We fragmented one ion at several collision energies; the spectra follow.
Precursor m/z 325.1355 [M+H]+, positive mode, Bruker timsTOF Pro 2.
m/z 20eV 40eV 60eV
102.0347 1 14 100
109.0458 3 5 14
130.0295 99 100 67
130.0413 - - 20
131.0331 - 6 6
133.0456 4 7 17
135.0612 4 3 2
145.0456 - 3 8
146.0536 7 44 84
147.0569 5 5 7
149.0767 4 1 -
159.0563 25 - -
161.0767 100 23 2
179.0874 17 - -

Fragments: 179.0874 C11H12FO+; 161.0767 C11H10F+; 146.0536 C10H7F+; 133.0456 C9H6F+; 130.0413 C9H6O+; 109.0458 C7H6F+
Formula: C19H17FN2O2
Smiles: N#Cc1ccc(C(=O)NCC2CCOC2c2ccc(F)cc2)cc1
